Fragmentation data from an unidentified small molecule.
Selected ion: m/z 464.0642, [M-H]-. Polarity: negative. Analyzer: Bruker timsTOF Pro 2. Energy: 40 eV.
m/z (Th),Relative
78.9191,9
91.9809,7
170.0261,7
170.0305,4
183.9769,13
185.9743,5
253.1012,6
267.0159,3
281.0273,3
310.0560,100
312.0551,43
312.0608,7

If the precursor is [M-H]-, then M = 464.0642 + 1.0073 = 465.0715 Da.
The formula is C20H24BrN3O3S (-1.5 ppm, RDBE 10).
Annotated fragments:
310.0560 C13H17BrN3O-, loss of C7H6O2S
253.1012 C12H17N2O2S-, loss of C8H6BrNO
183.9769 C7H7BrN-, loss of C13H16N2O3S
91.9809 CH2NO2S-, loss of C19H21BrN2O
78.9191 Br-, loss of C20H23N3O3S; bromide
Matched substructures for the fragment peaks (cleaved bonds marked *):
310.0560 *N1CCN(CC(=O)Nc2ccc(Br)cc2C)CC1
253.1012 *CN1CCN(S(=O)(=O)Cc2ccccc2)CC1
183.9769 *Nc1ccc(Br)cc1C
Pretty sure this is N-(4-bromo-2-methylphenyl)-2-(4-phenylmethanesulfonylpiperazin-1-yl)acetamide, C20H24BrN3O3S, SMILES Cc1cc(Br)ccc1NC(=O)CN1CCN(S(=O)(=O)Cc2ccccc2)CC1.
